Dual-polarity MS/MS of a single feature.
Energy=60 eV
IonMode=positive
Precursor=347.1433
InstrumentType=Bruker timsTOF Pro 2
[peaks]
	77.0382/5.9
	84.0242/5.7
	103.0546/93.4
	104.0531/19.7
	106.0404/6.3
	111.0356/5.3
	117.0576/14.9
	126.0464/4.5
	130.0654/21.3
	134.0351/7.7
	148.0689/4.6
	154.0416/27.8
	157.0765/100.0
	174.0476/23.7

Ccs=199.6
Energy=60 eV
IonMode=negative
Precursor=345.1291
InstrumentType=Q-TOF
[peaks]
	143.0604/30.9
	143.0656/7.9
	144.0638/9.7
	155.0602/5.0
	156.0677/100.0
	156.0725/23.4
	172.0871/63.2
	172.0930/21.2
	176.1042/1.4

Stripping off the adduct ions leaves 346.1360 from 347.1433 as [M+H]+; 346.1364 from 345.1291 as [M-H]-.
FORMULA: C16H16F2N6O
FRAGMENTS: from the [M+H]+ precursor, 174.0476 C6H6F2N3O+, 157.0765 C10H9N2+, 154.0416 C6H5FN3O+, 134.0351 C6H4N3O+, 106.0404 C5H4N3+
SMILES: O=C(NCc1ncc(-c2ccccc2)[nH]1)Nc1ccn(CC(F)F)n1
